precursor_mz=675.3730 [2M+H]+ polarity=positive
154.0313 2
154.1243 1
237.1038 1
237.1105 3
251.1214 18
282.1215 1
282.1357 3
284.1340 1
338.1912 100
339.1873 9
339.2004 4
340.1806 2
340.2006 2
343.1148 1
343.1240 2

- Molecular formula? C17H27N3O2S
- Structural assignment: CCC1CN(C(=O)c2csc(C(C)C)n2)CC1N1CCOCC1
- MS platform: Bruker timsTOF Pro 2
- Energy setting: 40 eV
- Collision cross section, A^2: 256.0
